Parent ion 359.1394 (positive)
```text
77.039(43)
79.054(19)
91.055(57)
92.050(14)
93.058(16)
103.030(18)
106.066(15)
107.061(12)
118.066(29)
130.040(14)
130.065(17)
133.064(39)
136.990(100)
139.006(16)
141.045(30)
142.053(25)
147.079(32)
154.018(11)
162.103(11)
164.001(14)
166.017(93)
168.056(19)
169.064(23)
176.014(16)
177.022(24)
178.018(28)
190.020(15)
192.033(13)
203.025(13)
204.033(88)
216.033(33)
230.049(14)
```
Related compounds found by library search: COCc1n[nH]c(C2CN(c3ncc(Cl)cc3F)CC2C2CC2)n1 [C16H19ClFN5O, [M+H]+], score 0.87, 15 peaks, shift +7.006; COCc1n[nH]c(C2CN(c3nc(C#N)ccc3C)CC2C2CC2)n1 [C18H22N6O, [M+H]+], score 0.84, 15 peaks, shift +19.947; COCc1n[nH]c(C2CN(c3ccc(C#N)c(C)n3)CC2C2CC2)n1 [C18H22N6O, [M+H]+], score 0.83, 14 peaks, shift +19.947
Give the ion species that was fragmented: [M+H]+
Possible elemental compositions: C17H19ClN6O (+3.5 ppm), C10H22N4O10 (-4.1 ppm), C13H23N6O2PS (-5.5 ppm), C13H21F3N2O6 (-8.5 ppm); 92 CHNOPSFCl formulas within 10 ppm
Which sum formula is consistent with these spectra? C17H19ClN6O
Fragment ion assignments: 204.033 C10H7ClN3+, 166.017 C7H5ClN3+, 136.990 C6H2ClN2+
Compound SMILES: COCc1n[nH]c(C2CN(c3ncc(C#N)cc3Cl)CC2C2CC2)n1
MS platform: Bruker timsTOF Pro 2
Collision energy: 60 eV
CCS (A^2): 185.4
